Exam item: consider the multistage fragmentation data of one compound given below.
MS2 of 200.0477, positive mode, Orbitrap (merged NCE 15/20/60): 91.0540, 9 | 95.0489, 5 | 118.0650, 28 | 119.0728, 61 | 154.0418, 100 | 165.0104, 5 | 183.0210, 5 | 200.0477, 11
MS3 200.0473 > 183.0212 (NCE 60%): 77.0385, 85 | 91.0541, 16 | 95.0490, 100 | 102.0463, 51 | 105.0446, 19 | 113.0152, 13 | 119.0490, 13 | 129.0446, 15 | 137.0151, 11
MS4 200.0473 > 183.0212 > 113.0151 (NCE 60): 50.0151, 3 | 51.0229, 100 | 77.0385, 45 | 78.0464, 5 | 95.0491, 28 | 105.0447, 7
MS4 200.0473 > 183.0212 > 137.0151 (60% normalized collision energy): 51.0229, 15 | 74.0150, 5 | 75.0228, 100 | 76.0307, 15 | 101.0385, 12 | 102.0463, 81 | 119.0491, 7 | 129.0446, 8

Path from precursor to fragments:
C9H11ClNO2+ -(H3N)-> C9H8ClO2+ -(C3H2O2)-> C6H6Cl+
C9H11ClNO2+ -(H3N)-> C9H8ClO2+ -(CH2O2)-> C8H6Cl+
ADDUCT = [M+H]+
FORMULA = C9H10ClNO2
CLASS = Amino acids, peptides, and analogues
NAME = Fenclonine
SMILES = NC(Cc1ccc(Cl)cc1)C(=O)O
